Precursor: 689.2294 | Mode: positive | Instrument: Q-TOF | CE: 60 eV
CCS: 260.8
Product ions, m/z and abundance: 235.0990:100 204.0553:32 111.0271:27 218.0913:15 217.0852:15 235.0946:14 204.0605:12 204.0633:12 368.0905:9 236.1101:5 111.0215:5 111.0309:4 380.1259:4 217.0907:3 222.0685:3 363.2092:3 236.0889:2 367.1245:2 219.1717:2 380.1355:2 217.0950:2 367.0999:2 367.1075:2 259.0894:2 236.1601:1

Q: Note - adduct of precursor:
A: [2M+H]+
Q: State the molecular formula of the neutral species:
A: C17H17FN4OS
Q: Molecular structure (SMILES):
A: Cc1nc(C(=O)N(C)C(C)c2cccs2)nn1-c1ccc(F)cc1
Q: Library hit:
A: 1-(4-fluorophenyl)-N,5-dimethyl-N-[1-(thiophen-2-yl)ethyl]-1H-1,2,4-triazole-3-carboxamide
